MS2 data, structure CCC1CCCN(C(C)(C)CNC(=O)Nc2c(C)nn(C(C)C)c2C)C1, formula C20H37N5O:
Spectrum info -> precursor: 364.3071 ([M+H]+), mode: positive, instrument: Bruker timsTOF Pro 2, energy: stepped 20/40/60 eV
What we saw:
strong (>30%): 138.0672 180.1139 251.1872 364.3080
medium (5-30%): 72.0812 110.0721 114.1287 152.1192
weak (<5%): 95.0612 209.1402
Ion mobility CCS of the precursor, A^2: 199.1
